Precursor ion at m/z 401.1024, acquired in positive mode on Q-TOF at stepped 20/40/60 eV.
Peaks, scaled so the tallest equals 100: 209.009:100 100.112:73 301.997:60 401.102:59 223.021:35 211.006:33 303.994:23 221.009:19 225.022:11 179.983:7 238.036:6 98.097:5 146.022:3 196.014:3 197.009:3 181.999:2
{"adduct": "[M+H]+", "neutral_mass": "400.0948", "formula": "C14H20ClF3N4O2S", "smiles": "O=S(=O)(NCCNc1ncc(C(F)(F)F)cc1Cl)N1CCCCCC1"}
